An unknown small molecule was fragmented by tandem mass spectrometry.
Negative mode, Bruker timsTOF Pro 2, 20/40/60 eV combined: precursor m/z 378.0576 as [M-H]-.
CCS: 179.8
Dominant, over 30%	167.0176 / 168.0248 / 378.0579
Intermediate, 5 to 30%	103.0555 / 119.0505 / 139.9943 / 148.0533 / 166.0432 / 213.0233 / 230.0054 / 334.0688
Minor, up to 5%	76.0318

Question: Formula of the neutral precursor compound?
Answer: C18H18ClNO4S
Question: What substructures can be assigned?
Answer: carboxylic acid, aniline nitrogen, sulfonamide, benzene ring, aryl chloride
Question: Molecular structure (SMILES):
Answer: O=C(O)CCc1ccc(S(=O)(=O)N2CCCc3cc(Cl)ccc32)cc1
